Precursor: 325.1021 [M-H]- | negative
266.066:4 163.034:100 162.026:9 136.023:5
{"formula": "C18H18N2O2S", "fragments": "163.034 C8H7N2S-, 162.026 C8H6N2S-, 136.023 C7H6NS-", "name": "3-(4-methoxyphenyl)-N-(6-methyl-1,3-benzothiazol-2-yl)propanamide", "smiles": "COc1ccc(CCC(=O)Nc2nc3ccc(C)cc3s2)cc1", "instrument": "Orbitrap ID-X", "collision_energy": "NCE 45"}
